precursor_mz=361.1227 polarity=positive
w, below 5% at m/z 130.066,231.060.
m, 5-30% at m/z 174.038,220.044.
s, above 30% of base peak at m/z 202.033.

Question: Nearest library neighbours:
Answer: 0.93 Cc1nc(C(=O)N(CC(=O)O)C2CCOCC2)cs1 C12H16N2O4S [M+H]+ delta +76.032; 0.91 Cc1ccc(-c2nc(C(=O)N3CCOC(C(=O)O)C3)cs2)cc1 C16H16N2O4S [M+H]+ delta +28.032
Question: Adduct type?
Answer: [M+H]+
Question: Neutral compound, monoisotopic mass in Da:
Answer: 360.1144
Question: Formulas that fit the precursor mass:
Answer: C13H15F3N6O3 (-1.0 ppm), C9H19F6N4O2P (+1.2 ppm), C13H23F2O7P (+1.3 ppm), C18H20N2O4S (+2.9 ppm), C12H21N6O3PS (+5.8 ppm); 106 CHNOPSFCl formulas within 10 ppm
Question: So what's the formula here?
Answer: C18H20N2O4S
Question: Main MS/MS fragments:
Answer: 202.033 C11H8NOS+, 174.038 C10H8NS+
Question: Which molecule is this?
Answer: 2-{1-[2-(4-methylphenyl)-1,3-thiazol-4-yl]-N-(oxan-4-yl)formamido}acetic acid
Question: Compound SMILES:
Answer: Cc1ccc(-c2nc(C(=O)N(CC(=O)O)C3CCOCC3)cs2)cc1
Question: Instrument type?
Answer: Bruker timsTOF Pro 2
Question: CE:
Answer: 40 eV
Question: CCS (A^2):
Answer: 185.7
